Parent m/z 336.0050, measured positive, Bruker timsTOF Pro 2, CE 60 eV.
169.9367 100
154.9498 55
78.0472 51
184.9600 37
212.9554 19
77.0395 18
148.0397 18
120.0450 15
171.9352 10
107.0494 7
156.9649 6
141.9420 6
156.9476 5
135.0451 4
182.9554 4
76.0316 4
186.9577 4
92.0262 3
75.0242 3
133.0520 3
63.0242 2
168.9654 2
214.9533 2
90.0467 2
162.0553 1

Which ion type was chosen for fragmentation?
[M+H]+
Best-fit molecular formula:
C12H12BrF2NO3
Which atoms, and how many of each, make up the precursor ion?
C12H13BrF2NO3+
What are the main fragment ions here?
184.9600 C7H6BrO+, 169.9367 C6H3BrO+, 148.0397 C8H6NO2+, 78.0472 C3H7FO+, 77.0395 C3H6FO+
Propose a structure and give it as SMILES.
COc1ccc(Br)c(C(=O)N2CC(OC(F)F)C2)c1
